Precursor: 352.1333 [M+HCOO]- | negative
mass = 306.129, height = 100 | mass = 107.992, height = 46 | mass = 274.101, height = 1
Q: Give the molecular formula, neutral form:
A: C15H21N3O2S
Q: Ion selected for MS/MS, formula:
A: C16H22N3O4S-
Q: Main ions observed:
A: 306.129 C15H20N3O2S-; 107.992 C5H2NS-
Q: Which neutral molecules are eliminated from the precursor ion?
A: CH2O2 (formic acid from the adduct) to 306.129
Q: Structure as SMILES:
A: c1cc(CNC(=O)N2CCCC(C)(OC)CC2)sc1C#N
Q: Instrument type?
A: Bruker timsTOF Pro 2
Q: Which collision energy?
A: stepped 20/40/60 eV
Q: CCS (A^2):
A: 183.6
